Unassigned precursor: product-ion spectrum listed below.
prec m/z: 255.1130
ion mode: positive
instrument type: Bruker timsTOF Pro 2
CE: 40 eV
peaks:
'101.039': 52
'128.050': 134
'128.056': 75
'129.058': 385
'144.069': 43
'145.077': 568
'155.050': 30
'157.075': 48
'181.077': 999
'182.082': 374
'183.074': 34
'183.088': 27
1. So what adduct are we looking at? [M+H-H2O]+
2. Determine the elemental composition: C15H16N2O3
3. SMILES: CCOC(=O)CCC(=O)Nc1cccc2cccnc12
4. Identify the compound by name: ethyl 3-[(quinolin-8-yl)carbamoyl]propanoate
